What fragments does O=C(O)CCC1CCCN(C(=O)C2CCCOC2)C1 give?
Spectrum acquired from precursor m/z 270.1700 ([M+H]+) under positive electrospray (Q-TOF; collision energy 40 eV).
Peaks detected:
strong [over 30%]: m/z 96.0812 [C6H10N+] 140.1075 [C8H14NO+] 158.1180 [C8H16NO2+]
medium [5 to 30%]: m/z 67.0545 [C5H7+] 85.0650 [C5H9O+] 95.0858 [C7H11+] 138.0917 [C8H12NO+] 170.1182 [C9H16NO2+]
